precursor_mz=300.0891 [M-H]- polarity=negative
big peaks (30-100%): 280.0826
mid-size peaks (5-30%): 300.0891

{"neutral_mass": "301.0975", "formula": "C14H12FN5O2", "precursor_ion": "C14H11FN5O2-", "smiles": "Cc1nc2nc(NC(=O)c3ccccc3F)[nH]n2c(=O)c1C", "instrument": "Orbitrap ID-X", "collision_energy": "NCE 20%"}
